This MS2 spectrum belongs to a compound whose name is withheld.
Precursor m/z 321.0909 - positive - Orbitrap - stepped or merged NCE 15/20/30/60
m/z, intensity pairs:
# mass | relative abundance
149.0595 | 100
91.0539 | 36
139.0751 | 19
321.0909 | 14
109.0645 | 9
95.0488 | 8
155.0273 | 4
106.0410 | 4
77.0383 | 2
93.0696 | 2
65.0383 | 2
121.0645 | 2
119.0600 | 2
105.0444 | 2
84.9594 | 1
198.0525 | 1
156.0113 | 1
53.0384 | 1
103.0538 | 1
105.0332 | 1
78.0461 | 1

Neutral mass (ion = [M+H]+): 321.0909 - 1.0073 = 320.0836 Da.
Mass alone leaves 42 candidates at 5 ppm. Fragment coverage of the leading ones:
C13H10F2N6O2 +0.9 ppm, 97%
C15H16N2O4S +1.7 ppm, 99%
C12H17FN2O5S -1.9 ppm, 99%
C11H15F2N4O3P -4.2 ppm, 99%
C10H17ClN6O2S +4.4 ppm, 99%
The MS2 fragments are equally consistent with C15H16N2O4S and with C12H17FN2O5S; C15H16N2O4S is the formula (+1.7 ppm, RDBE 9).
Annotated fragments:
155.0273 C6H7N2OS+, loss of C9H10O3
149.0595 C9H9O2+, loss of C6H8N2O2S
109.0645 C7H9O+, loss of C8H8N2O3S
106.0410 C7H6O+, loss of C8H11N2O3S
91.0539 C7H7+, loss of C8H10N2O4S
This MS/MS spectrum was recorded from COc1cc(C(=O)NCc2nc(C)c(C(=O)O)s2)ccc1C, which has the formula C15H16N2O4S.
Some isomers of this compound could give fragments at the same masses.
